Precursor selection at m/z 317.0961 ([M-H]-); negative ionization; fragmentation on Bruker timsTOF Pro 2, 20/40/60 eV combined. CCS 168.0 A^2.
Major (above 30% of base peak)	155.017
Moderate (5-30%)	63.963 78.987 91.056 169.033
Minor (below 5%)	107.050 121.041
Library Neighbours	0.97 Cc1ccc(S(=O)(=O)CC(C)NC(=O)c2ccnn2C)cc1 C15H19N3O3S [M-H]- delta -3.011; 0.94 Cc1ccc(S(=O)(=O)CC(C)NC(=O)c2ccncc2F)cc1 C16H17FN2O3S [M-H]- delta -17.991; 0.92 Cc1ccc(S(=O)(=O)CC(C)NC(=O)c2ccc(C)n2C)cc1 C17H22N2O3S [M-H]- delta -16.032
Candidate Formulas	C14H20FO5P (+0.4 ppm), C16H18N2O3S (-1.4 ppm), C13H19FN2O4S (-5.0 ppm), C16H18F4S (-9.9 ppm); 65 CHNOPSFCl formulas within 10 ppm
Formula	C16H18N2O3S
Fragments	169.033 C8H9O2S-; 155.017 C7H7O2S-; 91.056 C7H7-
Smiles	Cc1ccc(S(=O)(=O)CC(C)NC(=O)c2ccncc2)cc1
